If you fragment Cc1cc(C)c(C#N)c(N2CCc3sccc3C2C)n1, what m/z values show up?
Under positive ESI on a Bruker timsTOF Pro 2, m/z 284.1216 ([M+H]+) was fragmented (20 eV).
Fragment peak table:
111.027/21
125.042/4
137.042/89
148.088/43
160.088/100
174.103/6
284.122/55
CCS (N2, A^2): 167.5
